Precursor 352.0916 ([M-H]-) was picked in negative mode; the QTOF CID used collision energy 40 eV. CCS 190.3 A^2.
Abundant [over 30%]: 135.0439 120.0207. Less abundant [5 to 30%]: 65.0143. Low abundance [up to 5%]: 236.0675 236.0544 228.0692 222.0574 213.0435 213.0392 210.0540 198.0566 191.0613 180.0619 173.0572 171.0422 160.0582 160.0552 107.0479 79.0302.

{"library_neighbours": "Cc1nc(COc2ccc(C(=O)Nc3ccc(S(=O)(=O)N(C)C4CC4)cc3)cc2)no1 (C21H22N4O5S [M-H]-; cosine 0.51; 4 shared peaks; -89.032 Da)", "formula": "C16H14F3N3O3", "smiles": "n1cc(C(=O)O)ncc1C(=O)N(C)C(C)c1cccc(C(F)(F)F)c1"}
